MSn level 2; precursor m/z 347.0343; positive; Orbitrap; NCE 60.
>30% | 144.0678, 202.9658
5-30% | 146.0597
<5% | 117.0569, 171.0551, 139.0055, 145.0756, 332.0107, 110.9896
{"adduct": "[M+H]+", "candidate_formulas": "C7H10Cl2F2N8O2 (-0.5 ppm), C17H12Cl2N2O2 (-1.6 ppm), C10H17Cl2FN4S2 (+4.2 ppm); 70 CHNOPSFCl formulas within 5 ppm", "formula": "C17H12Cl2N2O2", "precursor_ion": "C17H13Cl2N2O2+", "fragments": "202.9658 C8H5Cl2O2+, 144.0678 C9H8N2+", "smiles": "COc1c(Cl)cc(C(=O)Nc2cccc3ncccc23)cc1Cl", "name": "3,5-dichloro-4-methoxy-N-(5-quinolinyl)benzamide"}
